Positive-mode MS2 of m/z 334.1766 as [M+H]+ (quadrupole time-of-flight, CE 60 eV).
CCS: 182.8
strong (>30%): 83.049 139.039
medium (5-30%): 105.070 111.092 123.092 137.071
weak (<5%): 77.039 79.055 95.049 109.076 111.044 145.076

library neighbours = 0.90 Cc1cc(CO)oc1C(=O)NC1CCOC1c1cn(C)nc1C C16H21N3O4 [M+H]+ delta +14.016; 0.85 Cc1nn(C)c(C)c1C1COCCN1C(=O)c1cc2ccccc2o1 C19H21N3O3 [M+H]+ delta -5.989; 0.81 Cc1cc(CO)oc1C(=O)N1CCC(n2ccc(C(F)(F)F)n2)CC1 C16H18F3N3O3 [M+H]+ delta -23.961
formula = C17H23N3O4
fragments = 145.076 C9H9N2+; 139.039 C7H7O3+; 137.071 C7H9N2O+; 123.092 C7H11N2+; 111.092 C6H11N2+; 111.044 C6H7O2+; 83.049 C5H7O+; 77.039 C6H5+
smiles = Cc1cc(CO)oc1C(=O)NC1CCOC1c1c(C)nn(C)c1C
